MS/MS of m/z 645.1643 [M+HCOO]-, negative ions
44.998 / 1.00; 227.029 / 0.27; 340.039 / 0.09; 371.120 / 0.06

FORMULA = C26H25F9N2O4
PRECURSOR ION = C27H26F9N2O6-
CLASS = Quinolines and derivatives / Hydroquinolines
GROUPS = methoxy, carbamate, benzene ring, trifluoromethyl
NAME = Torcetrapib
SMILES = COC(=O)N(Cc1cc(C(F)(F)F)cc(C(F)(F)F)c1)C1CC(CC)N(C(=O)OCC)c2ccc(C(F)(F)F)cc21
INSTRUMENT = Orbitrap ID-X
COLLISION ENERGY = merged NCE 15/20/60
